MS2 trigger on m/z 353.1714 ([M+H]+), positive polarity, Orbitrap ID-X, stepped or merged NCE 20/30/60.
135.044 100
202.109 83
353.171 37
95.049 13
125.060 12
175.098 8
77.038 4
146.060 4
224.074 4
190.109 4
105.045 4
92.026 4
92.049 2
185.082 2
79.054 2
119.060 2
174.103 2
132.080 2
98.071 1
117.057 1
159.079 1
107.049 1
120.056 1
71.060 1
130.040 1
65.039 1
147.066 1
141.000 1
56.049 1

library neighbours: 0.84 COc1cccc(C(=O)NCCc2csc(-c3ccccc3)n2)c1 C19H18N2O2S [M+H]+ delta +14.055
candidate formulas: C18H28N2OS2 (-0.5 ppm), C10H21F5N6O2 (-1.4 ppm), C18H20N6O2 (-1.8 ppm); 29 CHNOPSFCl formulas within 5 ppm
formula: C18H20N6O2
name: 3-ethyl-5-[5-(4-methoxybenzoyl)-2H,4H,5H,6H,7H-pyrazolo[4,3-c]pyridin-7-yl]-4H-1,2,4-triazole
smiles: CCc1nc(C2CN(C(=O)c3ccc(OC)cc3)Cc3cn[nH]c32)n[nH]1
